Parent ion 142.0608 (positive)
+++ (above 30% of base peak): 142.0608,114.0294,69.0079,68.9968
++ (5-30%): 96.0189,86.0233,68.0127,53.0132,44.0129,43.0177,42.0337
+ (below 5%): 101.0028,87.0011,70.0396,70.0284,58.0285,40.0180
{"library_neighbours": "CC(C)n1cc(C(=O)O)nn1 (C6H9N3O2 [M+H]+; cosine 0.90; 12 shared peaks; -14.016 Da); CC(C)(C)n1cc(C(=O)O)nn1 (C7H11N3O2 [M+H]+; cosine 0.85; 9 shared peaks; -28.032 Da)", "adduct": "[M+H]+", "formula": "C5H7N3O2", "rdbe": "4", "groups": "carboxylic acid", "smiles": "C(=O)(O)c1cnnn1CC", "name": "1-ETHYL-1H-1,2,3-TRIAZOLE-5-CARBOXYLIC ACID", "instrument": "Orbitrap ID-X", "collision_energy": "stepped or merged NCE 20/30/60"}
